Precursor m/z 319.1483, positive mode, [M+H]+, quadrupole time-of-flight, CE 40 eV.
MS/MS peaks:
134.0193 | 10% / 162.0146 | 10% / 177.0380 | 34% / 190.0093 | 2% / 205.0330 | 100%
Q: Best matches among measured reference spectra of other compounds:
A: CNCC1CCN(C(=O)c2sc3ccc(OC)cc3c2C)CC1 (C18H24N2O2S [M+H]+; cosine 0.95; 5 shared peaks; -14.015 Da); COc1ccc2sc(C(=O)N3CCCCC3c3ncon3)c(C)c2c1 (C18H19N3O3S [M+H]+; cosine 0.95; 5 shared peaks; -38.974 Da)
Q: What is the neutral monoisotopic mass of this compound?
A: 318.1402
Q: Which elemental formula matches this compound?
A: C17H22N2O2S
Q: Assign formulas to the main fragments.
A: 205.0330 C11H9O2S+; 177.0380 C10H9OS+; 162.0146 C9H6OS+; 134.0193 C8H6S+
Q: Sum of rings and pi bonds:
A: 8
Q: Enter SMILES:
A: COc1ccc2sc(C(=O)N3CCC(CN)CC3)c(C)c2c1
